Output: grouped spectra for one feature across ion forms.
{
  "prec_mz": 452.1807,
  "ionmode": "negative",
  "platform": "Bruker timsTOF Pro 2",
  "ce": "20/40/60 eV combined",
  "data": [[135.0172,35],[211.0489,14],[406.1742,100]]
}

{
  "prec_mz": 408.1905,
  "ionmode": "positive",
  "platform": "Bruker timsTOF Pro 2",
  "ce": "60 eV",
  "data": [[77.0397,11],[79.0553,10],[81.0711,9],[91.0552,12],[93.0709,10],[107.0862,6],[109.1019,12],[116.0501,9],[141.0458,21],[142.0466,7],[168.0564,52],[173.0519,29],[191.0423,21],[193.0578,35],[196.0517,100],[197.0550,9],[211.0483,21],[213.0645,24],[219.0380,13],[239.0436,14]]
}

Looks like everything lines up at 407.1825 from 452.1807 as [M+HCOO]-; 407.1832 from 408.1905 as [M+H]+ neutral.
Question: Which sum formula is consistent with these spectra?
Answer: C21H24F3N3O2
Question: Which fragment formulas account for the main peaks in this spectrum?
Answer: from the [M+H]+ precursor, 239.0436 C11H6F3N2O+, 213.0645 C10H8F3N2+, 211.0483 C10H6F3N2+, 109.1019 C8H13+, 81.0711 C6H9+
Question: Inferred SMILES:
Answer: O=C(NC1CCC2(CCOCC2)CC1)c1cccc(-n2nccc2C(F)(F)F)c1
